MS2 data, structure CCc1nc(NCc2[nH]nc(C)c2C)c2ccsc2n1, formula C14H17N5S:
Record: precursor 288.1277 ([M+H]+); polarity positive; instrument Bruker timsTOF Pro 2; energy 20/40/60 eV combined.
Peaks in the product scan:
<peaks>
peak 288.1283 / 999 C14H18N5S+
peak 180.0593 / 806 C8H10N3S+
peak 109.0765 / 703 C6H9N2+
peak 163.0328 / 177 C8H7N2S+
peak 135.0016 / 77 C6H3N2S+
peak 125.0172 / 58
peak 165.0362 / 37 C7H7N3S+
</peaks>
CCS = 171.9
